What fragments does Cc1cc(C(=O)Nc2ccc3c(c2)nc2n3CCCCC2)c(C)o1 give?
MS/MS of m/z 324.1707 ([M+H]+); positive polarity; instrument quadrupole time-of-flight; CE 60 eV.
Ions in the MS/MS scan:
+++, > 30 %: 123.0449 [C7H7O2+] 173.0590 228.1136 [C13H14N3O+]
++, 5–30 %: 81.0338 [C5H5O+] 145.0641 146.0720 [C8H8N3+] 148.0639 158.0724 [C9H8N3+] 172.0512 [C9H6N3O+] 186.0666 [C10H8N3O+] 201.1266
CCS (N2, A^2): 186.5
